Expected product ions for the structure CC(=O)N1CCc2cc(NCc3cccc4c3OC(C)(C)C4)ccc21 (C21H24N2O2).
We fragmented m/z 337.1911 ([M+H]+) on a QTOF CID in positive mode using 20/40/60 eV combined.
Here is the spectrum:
ProductMz	INTENSITY %	ion
161.0969	100	C11H13O+
119.0496	27	C8H7O+
91.0550	16	C7H7+
189.1029	11	C11H13N2O+
147.0921	10	C9H11N2+
105.0704	4	C8H9+
